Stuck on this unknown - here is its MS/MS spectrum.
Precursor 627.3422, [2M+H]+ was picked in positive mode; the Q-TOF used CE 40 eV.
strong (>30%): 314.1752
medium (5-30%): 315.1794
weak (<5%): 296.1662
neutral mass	313.1678
precursor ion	C38H47N2O6+
fragments	314.1752 C19H24NO3+
formula	C19H23NO3
rdbe	9
groups	carboxylic acid, amide, benzene ring
smiles	C12CC3CC(C1)CN(C(=O)Cc1cccc(C(=O)O)c1)C(C2)C3
